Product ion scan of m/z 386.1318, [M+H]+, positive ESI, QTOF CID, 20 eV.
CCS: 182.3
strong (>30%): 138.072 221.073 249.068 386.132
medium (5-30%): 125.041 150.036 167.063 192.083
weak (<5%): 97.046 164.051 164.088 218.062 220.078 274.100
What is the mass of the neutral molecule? 385.1238. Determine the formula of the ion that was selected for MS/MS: C20H18F2N3O3+. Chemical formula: C20H17F2N3O3. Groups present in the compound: lactam, benzene ring, aryl fluoride. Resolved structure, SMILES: Cc1cc(N2CC(c3nc(COc4cccc(F)c4)no3)CC2=O)ccc1F.
